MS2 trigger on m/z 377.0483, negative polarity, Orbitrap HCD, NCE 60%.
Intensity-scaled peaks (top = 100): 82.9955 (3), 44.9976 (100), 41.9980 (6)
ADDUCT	[M+HCOO]-
FORMULA	C15H13ClN4OS
DIAGNOSTIC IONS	41.9980 = cyanate
GROUPS	amide; benzene ring; thiophene; aryl chloride
SMILES	O=C(NCc1cn(Cc2ccccc2Cl)nn1)c1cccs1
